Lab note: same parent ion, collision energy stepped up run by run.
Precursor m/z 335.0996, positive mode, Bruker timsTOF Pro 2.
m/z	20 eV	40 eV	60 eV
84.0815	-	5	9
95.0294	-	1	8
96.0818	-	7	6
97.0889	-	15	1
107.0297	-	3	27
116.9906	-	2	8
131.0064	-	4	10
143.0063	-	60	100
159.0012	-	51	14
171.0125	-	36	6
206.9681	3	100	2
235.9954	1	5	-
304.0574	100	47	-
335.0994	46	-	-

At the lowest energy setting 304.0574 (C13H16ClFNO2S+) is the base peak; at the highest, 143.0063 (C7H5ClF+) is.
{"adduct": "[M+H]+", "formula": "C14H20ClFN2O2S", "smiles": "CNCC1CCN(S(=O)(=O)c2cc(C)c(F)cc2Cl)CC1"}
